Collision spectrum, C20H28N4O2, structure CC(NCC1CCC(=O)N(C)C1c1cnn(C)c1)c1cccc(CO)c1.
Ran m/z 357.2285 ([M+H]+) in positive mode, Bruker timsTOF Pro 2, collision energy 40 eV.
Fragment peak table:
S, 30-100%	135.080 [C9H11O+] 95.061 [C5H7N2+]
M, 5-30%	194.129 [C10H16N3O+] 326.191
